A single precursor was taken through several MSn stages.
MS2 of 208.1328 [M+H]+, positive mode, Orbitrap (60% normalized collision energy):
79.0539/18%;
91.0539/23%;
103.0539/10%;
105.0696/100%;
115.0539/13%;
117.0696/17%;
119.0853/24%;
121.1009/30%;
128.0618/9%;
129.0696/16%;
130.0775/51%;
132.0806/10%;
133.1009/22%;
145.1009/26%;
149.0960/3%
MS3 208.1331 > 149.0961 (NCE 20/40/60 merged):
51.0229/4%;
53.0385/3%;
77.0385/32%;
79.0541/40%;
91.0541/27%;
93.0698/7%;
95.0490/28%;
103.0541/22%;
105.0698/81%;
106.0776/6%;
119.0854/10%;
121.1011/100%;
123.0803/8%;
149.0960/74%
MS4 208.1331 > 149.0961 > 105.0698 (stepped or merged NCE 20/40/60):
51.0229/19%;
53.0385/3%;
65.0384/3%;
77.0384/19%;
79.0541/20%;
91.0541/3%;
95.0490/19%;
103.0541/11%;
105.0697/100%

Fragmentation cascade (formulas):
C12H18NO2+ -(C2H5NO)-> C10H13O+ -(C2H4O)-> C8H9+
Proposed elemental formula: C12H17NO2
Natural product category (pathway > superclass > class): Amino acids and Peptides / Small peptides / Aminoacids
Compound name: 2-Amino-3-(2,4,6-trimethylphenyl)propanoic acid
Output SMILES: Cc1cc(C)c(CC(N)C(=O)O)c(C)c1
